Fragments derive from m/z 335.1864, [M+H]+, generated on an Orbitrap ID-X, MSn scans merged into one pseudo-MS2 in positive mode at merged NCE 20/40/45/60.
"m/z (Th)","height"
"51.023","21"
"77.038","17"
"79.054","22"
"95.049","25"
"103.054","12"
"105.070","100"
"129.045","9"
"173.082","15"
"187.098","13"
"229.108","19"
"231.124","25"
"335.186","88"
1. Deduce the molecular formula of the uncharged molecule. C20H22N4O
2. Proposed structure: Cc1ccc(CNc2nnc(N3CCOCC3)c3ccccc23)cc1
3. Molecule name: N-[(4-METHYLPHENYL)METHYL]-4-(MORPHOLIN-4-YL)PHTHALAZIN-1-AMINE
